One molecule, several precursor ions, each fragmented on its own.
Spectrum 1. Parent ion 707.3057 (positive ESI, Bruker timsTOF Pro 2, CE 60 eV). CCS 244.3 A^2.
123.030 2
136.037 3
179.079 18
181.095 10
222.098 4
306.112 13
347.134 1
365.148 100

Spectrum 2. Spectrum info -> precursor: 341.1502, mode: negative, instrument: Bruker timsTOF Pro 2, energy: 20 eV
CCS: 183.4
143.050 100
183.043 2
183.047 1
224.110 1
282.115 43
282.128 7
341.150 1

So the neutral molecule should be 342.1582 from 707.3057 as [2M+Na]+, 342.1575 from 341.1502 as [M-H]-.
1. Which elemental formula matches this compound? C19H22N2O4
2. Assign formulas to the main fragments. from the [2M+Na]+ precursor, 365.148 C19H22N2NaO4+; 306.112 C19H16NO3+; 181.095 C7H14N2NaO2+; 179.079 C7H12N2NaO2+; 136.037 C5H7NNaO2+
3. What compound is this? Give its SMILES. NC(=O)CC1(O)CCCN(C(=O)COc2ccc3ccccc3c2)C1
